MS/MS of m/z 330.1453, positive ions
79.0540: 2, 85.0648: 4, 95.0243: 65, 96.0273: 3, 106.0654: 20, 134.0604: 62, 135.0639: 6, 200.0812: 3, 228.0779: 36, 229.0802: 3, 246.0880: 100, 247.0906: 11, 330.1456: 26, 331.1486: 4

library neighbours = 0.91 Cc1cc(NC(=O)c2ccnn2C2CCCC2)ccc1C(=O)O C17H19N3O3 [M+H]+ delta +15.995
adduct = [M+H]+
formula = C17H19N3O4
fragments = 246.0880 C12H12N3O3+; 228.0779 C12H10N3O2+; 200.0812 C11H10N3O+; 134.0604 C8H8NO+; 106.0654 C7H8N+; 95.0243 C4H3N2O+; 85.0648 C5H9O+
smiles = C1(n2ccc(C(=O)Nc3ccc(C)c(C(=O)O)c3)n2)CCOCC1
name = 2-methyl-5-[1-(oxan-4-yl)-1H-pyrazole-3-amido]benzoic acid
instrument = Bruker timsTOF Pro 2
collision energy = stepped 20/40/60 eV
ccs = 178.7
